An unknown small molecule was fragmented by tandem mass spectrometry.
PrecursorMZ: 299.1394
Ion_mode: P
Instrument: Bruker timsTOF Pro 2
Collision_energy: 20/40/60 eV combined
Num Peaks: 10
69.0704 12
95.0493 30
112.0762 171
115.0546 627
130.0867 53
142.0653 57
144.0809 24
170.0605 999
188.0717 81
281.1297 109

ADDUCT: [M+H]+
NEUTRAL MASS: 298.1317
NEUTRAL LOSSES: H2O (water) to 281.1297
FORMULA: C17H18N2O3
SMILES: O=C(NC1CCCC1C(=O)O)c1ccc(-c2ccccc2)[nH]1
NAME: rac-(1R,2S)-2-(5-phenyl-1H-pyrrole-2-amido)cyclopentane-1-carboxylic acid
